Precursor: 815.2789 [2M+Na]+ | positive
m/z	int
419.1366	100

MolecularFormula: C20H20F4N2O2. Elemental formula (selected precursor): C40H40F8N4NaO4+. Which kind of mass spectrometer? Bruker timsTOF Pro 2. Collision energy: 40 eV. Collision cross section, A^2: 267.5.
